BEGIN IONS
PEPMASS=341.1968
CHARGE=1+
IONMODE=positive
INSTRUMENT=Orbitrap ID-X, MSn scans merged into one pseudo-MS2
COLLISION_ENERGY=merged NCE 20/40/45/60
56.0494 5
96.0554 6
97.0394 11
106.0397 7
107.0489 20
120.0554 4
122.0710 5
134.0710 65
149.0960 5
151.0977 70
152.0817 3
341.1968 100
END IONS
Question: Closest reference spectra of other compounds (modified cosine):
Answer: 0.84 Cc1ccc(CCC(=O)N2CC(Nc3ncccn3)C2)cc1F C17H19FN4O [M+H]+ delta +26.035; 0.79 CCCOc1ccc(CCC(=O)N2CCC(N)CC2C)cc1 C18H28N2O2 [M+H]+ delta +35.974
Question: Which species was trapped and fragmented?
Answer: [M+H]+
Question: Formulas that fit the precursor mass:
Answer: C15H29FO7 (-0.6 ppm), C16H28ClF3N2 (+0.6 ppm), C11H28N6O4S (+0.7 ppm), C19H24N4O2 (-1.2 ppm), C10H26FN8O2P (-1.5 ppm); 19 CHNOPSFCl formulas within 5 ppm
Question: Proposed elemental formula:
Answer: C19H24N4O2
Question: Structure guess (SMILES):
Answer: CCCOc1ccc(CCC(=O)N2CC(Nc3ncccn3)C2)cc1
